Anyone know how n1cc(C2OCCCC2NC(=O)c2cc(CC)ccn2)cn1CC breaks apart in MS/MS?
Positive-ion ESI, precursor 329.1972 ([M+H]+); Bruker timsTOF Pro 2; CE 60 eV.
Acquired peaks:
**LARGE (over 30%)** 109.0771 [C6H9N2+]	81.0458 [C4H5N2+]	106.0658 [C7H8N+]	123.0927 [C7H11N2+]
**MEDIUM (5 to 30%)** 151.0874 [C8H11N2O+]	95.0609 [C5H7N2+]	79.0548	150.0800 [C8H10N2O+]	77.0394 [C6H5+]	179.1187 [C10H15N2O+]	96.0816	124.0765 [C7H10NO+]
